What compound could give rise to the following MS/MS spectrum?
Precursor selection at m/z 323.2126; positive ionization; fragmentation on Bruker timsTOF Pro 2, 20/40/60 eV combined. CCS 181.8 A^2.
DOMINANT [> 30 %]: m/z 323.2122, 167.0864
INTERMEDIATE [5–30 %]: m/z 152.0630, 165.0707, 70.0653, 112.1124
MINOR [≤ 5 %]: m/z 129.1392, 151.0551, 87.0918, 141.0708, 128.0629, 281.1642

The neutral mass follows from [M+H]+ as 323.2126 - 1.0073 = 322.2053 Da.
The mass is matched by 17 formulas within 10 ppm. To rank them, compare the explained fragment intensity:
C21H26N2O +2.5 ppm, 99%
C11H24F2N8O +3.8 ppm, 82%
C14H23FN8 +7.3 ppm, 35%
C14H31N2O4P +9.9 ppm, 18%
The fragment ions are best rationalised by C21H26N2O (delta +2.5 ppm, RDBE 10).
Here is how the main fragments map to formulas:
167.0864 C13H11+, loss of C8H16N2O
165.0707 C13H9+, loss of C8H18N2O
129.1392 C7H17N2+, loss of C14H10O
112.1124 C7H14N+, loss of C14H13NO
70.0653 C4H8N+, loss of C17H19NO; pyrrolinium (proline/pyrrolidine immonium)
Cleavage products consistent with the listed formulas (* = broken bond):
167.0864 *C(c1ccccc1)c1ccccc1
165.0707 *C(c1ccccc1)c1ccccc1
129.1392 *NC1CCN(C(C)C)C1
112.1124 *C1CCN(C(C)C)C1
The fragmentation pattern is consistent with CC(C)N1CCC(NC(=O)C(c2ccccc2)c2ccccc2)C1, formula C21H26N2O.
